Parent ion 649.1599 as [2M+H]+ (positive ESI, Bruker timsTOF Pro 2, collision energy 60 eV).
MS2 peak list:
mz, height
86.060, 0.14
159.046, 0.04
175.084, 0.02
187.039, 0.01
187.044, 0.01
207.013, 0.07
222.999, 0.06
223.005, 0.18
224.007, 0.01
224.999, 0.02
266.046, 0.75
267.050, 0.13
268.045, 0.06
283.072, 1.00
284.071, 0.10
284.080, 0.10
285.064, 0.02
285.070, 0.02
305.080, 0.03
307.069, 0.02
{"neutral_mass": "324.0755", "formula": "C12H15F3N2O3S", "rdbe": "5", "groups": "amide, sulfonamide, benzene ring, trifluoromethyl", "smiles": "CC(=O)NCCNS(=O)(=O)c1ccc(C)c(C(F)(F)F)c1"}
